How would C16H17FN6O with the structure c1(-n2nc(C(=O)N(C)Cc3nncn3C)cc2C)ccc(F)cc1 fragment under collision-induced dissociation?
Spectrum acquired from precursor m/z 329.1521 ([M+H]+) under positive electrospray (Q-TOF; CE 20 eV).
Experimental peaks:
high (30-100%) at m/z 203.062, 329.153.
mid (5-30%) at m/z 286.110, 141.103, 298.110, 246.105.
low (0-5%) at m/z 96.081.
CCS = 179.9
